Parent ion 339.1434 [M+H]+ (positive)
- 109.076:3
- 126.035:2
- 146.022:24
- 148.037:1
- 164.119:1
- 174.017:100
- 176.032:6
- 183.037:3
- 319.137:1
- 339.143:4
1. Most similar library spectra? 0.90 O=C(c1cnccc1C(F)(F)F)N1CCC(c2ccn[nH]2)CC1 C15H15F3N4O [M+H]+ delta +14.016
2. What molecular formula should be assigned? C16H17F3N4O
3. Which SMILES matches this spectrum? Cn1nccc1C1CCN(C(=O)c2cnccc2C(F)(F)F)CC1
4. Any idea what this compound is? 3-[4-(1-methyl-1H-pyrazol-5-yl)piperidine-1-carbonyl]-4-(trifluoromethyl)pyridine
5. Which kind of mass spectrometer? Bruker timsTOF Pro 2
6. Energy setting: 40 eV
7. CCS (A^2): 181.4
